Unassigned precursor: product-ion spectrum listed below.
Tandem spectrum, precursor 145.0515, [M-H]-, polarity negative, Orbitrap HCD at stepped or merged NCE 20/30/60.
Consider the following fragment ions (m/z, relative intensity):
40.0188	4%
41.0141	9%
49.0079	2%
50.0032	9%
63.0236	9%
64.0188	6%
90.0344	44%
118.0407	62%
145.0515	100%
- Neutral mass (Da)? 146.0592
- How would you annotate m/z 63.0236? C5H3-
- Identify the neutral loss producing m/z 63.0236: C2H2N4
- Provide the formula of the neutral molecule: C7H6N4
- Anyone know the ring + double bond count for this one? 7
- Which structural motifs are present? pyridine
- What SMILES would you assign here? c1cncc(-c2cn[nH]n2)c1
